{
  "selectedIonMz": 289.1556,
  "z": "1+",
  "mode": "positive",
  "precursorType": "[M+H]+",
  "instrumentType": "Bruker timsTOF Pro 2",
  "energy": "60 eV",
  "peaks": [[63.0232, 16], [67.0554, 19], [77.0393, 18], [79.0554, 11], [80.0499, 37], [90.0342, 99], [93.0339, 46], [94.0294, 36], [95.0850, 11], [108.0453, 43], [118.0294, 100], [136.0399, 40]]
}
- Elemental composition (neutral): C16H20N2O3
- Functional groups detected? carboxylic acid, amide, pyridine
- Please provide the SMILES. Cc1nc(C(=O)N(C)CC2CC=CCC2)ccc1C(=O)O
